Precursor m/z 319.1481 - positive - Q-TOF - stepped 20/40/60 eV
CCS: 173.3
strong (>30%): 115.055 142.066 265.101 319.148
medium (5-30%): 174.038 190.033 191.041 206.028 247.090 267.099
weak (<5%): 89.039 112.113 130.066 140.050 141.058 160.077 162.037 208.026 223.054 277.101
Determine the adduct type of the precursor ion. [M+H]+. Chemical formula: C17H22N2O2S. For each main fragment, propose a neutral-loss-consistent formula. 265.101 C13H17N2O2S+, 247.090 C13H15N2OS+, 206.028 C10H8NO2S+, 190.033 C10H8NOS+, 142.066 C10H8N+, 141.058 C10H7N+, 140.050 C10H6N+. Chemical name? N-(cyclopropylmethyl)-3-methyl-N-propylquinoline-8-sulfonamide. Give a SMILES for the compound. CCCN(CC1CC1)S(=O)(=O)c1cccc2cc(C)cnc12.
